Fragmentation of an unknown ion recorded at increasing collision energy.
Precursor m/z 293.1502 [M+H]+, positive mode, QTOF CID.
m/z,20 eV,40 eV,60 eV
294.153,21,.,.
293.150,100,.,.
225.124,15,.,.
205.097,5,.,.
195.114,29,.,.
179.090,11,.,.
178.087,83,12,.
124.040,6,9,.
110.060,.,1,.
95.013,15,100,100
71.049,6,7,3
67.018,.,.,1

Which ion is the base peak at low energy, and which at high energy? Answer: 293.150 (C15H21N2O4+) and 95.013 (C5H3O2+), respectively.
Q: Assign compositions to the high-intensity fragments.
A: 225.124 C11H17N2O3+; 195.114 C10H15N2O2+; 178.087 C10H12NO2+; 95.013 C5H3O2+
Q: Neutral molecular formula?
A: C15H20N2O4
Q: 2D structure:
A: O=C(NC1CCN(C(=O)c2ccco2)CC1)C1CCCO1
